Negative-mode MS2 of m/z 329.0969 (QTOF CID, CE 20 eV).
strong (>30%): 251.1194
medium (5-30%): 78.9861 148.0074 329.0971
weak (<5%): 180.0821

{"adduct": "[M-H]-", "formula": "C17H18N2O3S", "smiles": "CN(CC(=O)Nc1ccc2c(c1)Cc1ccccc1-2)S(C)(=O)=O"}
